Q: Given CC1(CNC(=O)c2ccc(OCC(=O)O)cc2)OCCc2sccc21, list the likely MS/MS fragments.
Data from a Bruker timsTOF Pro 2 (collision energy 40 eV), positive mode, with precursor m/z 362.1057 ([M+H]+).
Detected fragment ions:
m/z = 179.0346; abundance = 100 / m/z = 149.0430; abundance = 5 / m/z = 121.0291; abundance = 30 / m/z = 111.0268; abundance = 3
Ion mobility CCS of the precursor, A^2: 185.4
